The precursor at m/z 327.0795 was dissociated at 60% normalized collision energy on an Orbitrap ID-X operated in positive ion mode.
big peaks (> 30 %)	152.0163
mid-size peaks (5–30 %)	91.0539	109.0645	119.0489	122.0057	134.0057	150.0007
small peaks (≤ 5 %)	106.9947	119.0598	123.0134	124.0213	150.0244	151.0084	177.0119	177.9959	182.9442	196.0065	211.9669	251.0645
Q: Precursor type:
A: [M+H]+
Q: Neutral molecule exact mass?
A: 326.0725
Q: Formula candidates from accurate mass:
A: C17H14N2O3S (-0.9 ppm), C7H10ClF3N10 (-2.5 ppm), C11H17Cl2FN4O2 (+3.0 ppm), C19H15ClO3 (+3.8 ppm); 44 CHNOPSFCl formulas within 5 ppm
Q: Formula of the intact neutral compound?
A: C17H14N2O3S
Q: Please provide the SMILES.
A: c1(C(=O)Nc2c(C(=O)OC)sc3ncccc23)cccc(C)c1
Q: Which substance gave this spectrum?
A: METHYL 3-(3-METHYLBENZAMIDO)THIENO[2,3-B]PYRIDINE-2-CARBOXYLATE
